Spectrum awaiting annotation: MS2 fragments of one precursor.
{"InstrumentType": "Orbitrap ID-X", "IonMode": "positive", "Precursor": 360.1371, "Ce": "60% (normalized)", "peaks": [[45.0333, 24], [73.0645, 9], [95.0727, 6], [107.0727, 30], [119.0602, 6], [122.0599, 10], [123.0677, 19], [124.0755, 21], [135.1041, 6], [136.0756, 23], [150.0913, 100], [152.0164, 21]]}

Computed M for [M+H]+: 360.1371 - 1.0073 = 359.1298
Exam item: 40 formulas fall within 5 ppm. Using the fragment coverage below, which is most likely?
C13H22ClN7OS +0.9 ppm, 100%
C12H22N7O2PS +1.4 ppm, 100%
C18H21N3O3S -1.5 ppm, 100%
C11H18FN9O2S +2.8 ppm, 100%
C11H21N9OS2 -3.4 ppm, 100%
C18H21N3O3S and C11H21N9OS2 tie on the fragments. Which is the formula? C18H21N3O3S (-1.5 ppm, RDBE 10).
Going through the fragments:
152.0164 C7H6NOS+, loss of C11H16N2O2
150.0913 C9H12NO+, loss of C9H10N2O2S
136.0756 C8H10NO+, loss of C10H12N2O2S
124.0755 C7H10NO+, loss of C11H12N2O2S
123.0677 C7H9NO+, loss of C11H13N2O2S
107.0727 C7H9N+, loss of C11H13N2O3S
45.0333 C2H5O+, loss of C16H17N3O2S
Which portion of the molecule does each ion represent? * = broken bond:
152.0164 *c1ccnc(C[S+](*)[O-])c1C
107.0727 *Cc1nccc(*)c1C
The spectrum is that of Rabeprazole, C18H21N3O3S, SMILES [S+]([O-])(Cc1nccc(OCCCOC)c1C)c1nc2ccccc2[nH]1.
State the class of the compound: Organoheterocyclic compounds > Benzimidazoles > Sulfinylbenzimidazoles
